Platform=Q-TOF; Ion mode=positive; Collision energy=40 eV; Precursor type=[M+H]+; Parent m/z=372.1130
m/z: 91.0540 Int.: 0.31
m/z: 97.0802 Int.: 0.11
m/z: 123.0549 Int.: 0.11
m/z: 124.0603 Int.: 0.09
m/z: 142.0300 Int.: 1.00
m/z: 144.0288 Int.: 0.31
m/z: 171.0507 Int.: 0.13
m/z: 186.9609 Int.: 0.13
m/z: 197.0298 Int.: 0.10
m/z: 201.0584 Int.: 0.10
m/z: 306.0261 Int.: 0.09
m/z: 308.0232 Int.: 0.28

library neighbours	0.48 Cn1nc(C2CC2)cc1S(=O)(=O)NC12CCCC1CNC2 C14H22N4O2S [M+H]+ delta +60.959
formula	C19H18ClN3O3
rdbe	12
smiles	O=C1CC(Nc2ccc(NC(C)=O)c(Cl)c2)C(=O)N1Cc1ccccc1
